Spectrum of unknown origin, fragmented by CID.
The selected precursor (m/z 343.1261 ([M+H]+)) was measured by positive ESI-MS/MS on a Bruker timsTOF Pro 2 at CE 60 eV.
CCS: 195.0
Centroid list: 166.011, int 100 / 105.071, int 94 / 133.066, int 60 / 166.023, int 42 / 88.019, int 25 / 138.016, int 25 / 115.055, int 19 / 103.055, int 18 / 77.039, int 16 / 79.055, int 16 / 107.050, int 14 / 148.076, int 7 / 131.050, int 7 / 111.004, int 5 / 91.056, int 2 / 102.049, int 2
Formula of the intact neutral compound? C19H16F2N2O2. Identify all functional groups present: amide, nitrile, benzene ring, aryl fluoride. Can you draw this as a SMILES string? CCOc1ccc(C2CC2NC(=O)c2c(F)cc(C#N)cc2F)cc1.
